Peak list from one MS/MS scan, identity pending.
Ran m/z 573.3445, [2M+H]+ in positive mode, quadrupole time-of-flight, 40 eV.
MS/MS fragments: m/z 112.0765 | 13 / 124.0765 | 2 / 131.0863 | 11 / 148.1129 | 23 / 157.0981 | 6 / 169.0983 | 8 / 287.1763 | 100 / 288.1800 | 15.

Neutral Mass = 286.1681
Precursor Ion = C34H45N4O4+
Fragments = 287.1763 C17H23N2O2+, 148.1129 C10H14N+, 112.0765 C6H10NO+
Formula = C17H22N2O2
Rdbe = 8
Groups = amide; lactam; benzene ring
Smiles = O=C1CCCCC(C(=O)N2CCC2Cc2ccccc2)N1
